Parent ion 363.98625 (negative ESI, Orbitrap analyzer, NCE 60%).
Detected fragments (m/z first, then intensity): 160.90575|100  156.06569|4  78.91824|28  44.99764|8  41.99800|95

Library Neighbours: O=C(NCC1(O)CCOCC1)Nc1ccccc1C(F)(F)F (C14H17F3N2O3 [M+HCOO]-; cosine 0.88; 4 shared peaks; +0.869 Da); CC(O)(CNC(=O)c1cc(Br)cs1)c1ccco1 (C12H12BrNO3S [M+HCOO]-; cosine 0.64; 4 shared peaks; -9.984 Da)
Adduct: [M+HCOO]-
Formula: C11H14BrNO3S
Fragments: 78.91824 Br-, 41.99800 CNO-
Diagnostic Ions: 78.91824 = bromide, 41.99800 = cyanate
Groups: amide, alcohol, thiophene, aryl bromide
Smiles: O=C(NCC1(O)CCOCC1)c1cc(Br)cs1
